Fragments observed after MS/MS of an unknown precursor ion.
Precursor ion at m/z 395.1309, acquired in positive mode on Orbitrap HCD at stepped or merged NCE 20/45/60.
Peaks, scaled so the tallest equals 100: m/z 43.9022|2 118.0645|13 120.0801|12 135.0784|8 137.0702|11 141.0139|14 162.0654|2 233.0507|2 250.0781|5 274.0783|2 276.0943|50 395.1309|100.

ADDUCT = [M+H]+
FORMULA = C21H16F2N4O2
SMILES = O=C(Nc1ccc(N2CCN(c3ccccc3)C2=O)nc1)c1cc(F)cc(F)c1
NAME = 3,5-DIFLUORO-N-[6-(2-OXO-3-PHENYLIMIDAZOLIDIN-1-YL)PYRIDIN-3-YL]BENZAMIDE
